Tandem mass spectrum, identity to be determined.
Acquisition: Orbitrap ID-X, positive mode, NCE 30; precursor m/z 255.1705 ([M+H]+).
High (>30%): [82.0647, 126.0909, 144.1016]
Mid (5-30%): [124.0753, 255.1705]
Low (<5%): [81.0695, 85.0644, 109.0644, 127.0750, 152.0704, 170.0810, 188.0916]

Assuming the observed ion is [M+H]+, M is 255.1705 - 1.0073 = 254.1632 Da.
A 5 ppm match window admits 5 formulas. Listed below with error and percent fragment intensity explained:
C13H22N2O3 +0.7 ppm, 98%
C11H24F2N2S +1.6 ppm, 2%
C8H23ClN6O +4.1 ppm, 1%
C7H23N6O2P +4.8 ppm, 42%
Looks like C13H22N2O3 is the answer: fragments fit, +0.7 ppm, RDBE 4.
Top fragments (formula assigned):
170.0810 C8H12NO3+, loss of C5H11N
152.0704 C8H10NO2+, loss of C5H13NO
144.1016 C7H14NO2+, loss of C6H9NO
127.0750 C7H11O2+, loss of C6H12N2O
126.0909 C7H12NO+, loss of C6H11NO2
124.0753 C7H10NO+, loss of C6H13NO2
82.0647 C5H8N+, loss of C8H15NO3
81.0695 C6H9+, loss of C7H14N2O3
Each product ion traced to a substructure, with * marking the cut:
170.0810 *C(=O)N1CCC(CCC(=O)O)C1
152.0704 *C(=O)CCC1CCN(C(*)=O)C1
144.1016 *N1CCC(CCC(=O)O)C1
127.0750 *CCC(C*)CCC(=O)O
ID: O=C(O)CCC1CCN(C(=O)NC2CCCC2)C1  FORMULA: C13H22N2O3
Similar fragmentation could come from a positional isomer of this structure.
